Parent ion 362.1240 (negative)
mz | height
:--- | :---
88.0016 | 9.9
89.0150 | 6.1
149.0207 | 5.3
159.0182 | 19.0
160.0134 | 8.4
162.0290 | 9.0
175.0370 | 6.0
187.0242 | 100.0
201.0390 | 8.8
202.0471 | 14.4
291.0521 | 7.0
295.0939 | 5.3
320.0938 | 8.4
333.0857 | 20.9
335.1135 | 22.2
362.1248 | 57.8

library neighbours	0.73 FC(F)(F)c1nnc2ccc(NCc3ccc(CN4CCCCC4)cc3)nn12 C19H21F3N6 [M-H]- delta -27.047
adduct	[M-H]-
neutral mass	363.1307
formula	C17H16F3N5O
groups	benzene ring, trifluoromethyl
name	N-[2-(3-ethoxyphenyl)cyclopropyl]-3-(trifluoromethyl)-[1,2,4]triazolo[4,3-b]pyridazin-6-amine
smiles	c1(NC2CC2c2cccc(OCC)c2)ccc2nnc(C(F)(F)F)n2n1
instrument	Bruker timsTOF Pro 2
collision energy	stepped 20/40/60 eV
ccs	182.7
